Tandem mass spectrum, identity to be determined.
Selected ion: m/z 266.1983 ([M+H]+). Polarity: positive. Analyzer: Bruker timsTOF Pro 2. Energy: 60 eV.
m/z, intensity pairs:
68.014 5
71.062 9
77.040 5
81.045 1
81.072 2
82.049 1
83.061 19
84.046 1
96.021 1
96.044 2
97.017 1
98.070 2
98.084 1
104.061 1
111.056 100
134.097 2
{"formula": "C13H23N5O", "name": "1-(2-aminoethyl)-N-(3-cyclopentylpropyl)-1H-1,2,3-triazole-4-carboxamide", "smiles": "NCCn1cc(C(=O)NCCCC2CCCC2)nn1"}
